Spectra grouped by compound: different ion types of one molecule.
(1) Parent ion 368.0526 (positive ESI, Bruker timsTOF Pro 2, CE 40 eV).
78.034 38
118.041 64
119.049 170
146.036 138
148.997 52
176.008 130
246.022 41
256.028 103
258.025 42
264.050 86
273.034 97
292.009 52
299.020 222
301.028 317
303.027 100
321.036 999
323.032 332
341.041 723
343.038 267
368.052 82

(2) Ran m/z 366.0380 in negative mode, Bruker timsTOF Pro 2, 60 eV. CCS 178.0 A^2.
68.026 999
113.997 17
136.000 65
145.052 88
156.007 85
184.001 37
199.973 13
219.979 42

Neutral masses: 367.0453 from 368.0526 as [M+H]+, 367.0453 from 366.0380 as [M-H]-.
FORMULA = C15H9ClF3N5O
FRAGMENTS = from the [M+H]+ precursor, 299.020 C13H7ClF3N2O+; 78.034 C5H4N+
SMILES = O=C(Nc1ccc(Cl)c(C(F)(F)F)c1)c1ccnc(-n2cncn2)c1
